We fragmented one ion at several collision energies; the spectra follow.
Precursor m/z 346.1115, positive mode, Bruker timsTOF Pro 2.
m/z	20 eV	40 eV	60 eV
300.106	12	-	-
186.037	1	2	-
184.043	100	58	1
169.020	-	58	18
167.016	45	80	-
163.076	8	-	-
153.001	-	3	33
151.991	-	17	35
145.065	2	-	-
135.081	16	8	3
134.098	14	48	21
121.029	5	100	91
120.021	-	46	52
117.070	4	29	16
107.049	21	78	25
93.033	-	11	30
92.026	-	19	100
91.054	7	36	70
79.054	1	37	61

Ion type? [M+H]+. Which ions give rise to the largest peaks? 300.106 C17H18NO2S+; 184.043 C8H10NO2S+; 169.020 C7H7NO2S+; 167.016 C8H7O2S+; 153.001 C7H5O2S+; 151.991 C7H4O2S+; 135.081 C9H11O+; 134.098 C9H12N+. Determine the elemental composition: C18H19NO4S. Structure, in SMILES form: CCC(NC(=O)c1ccc(S(C)=O)cc1)(C(=O)O)c1ccccc1.
